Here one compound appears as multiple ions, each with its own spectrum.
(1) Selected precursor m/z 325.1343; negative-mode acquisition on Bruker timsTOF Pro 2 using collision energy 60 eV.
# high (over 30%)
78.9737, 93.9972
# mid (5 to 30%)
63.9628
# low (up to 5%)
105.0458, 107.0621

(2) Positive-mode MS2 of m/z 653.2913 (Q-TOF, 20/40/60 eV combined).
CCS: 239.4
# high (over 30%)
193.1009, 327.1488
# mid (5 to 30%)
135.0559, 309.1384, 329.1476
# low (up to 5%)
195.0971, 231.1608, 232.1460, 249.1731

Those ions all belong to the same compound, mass 326.1416 from 325.1343 as [M-H]-, 326.1420 from 653.2913 as [2M+H]+.
1. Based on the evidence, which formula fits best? C14H22N4O3S
2. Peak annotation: from the [M-H]- precursor, 93.9972 CH4NO2S-, 78.9737 HNO2S-, 63.9628 O2S-
3. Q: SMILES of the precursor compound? CS(=O)(=O)NCC1CCCCN1C(=O)c1n[nH]c2c1CCC2
